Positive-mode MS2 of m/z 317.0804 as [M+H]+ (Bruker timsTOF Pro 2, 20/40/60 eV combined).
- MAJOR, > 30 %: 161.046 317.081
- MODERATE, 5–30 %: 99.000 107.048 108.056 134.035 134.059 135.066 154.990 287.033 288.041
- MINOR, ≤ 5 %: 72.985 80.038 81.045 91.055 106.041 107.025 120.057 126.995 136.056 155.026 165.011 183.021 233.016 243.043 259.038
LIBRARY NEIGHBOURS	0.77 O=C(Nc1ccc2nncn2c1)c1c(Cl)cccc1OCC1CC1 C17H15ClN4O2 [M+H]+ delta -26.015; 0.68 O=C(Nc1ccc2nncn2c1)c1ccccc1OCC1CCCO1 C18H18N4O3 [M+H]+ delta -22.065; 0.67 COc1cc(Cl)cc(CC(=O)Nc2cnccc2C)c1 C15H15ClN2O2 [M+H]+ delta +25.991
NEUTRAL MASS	316.0727
FORMULA	C15H13ClN4O2
SMILES	CCOc1cc(Cl)ccc1C(=O)Nc1ccc2nncn2c1
